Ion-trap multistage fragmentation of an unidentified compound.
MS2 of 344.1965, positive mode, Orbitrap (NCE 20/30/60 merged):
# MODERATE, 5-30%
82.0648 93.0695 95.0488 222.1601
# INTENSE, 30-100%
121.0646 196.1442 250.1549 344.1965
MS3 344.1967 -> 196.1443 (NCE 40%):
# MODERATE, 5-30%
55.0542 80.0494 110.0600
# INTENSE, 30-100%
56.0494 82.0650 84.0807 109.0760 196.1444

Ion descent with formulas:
C19H26N3O3+ -(C9H8O2)-> C10H18N3O+
- Which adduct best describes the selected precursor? [M+H]+
- What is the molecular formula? C19H25N3O3
- Annotated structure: c1(OC(C)C(=O)N2CCC(c3nnc(C(C)C)o3)CC2)ccccc1
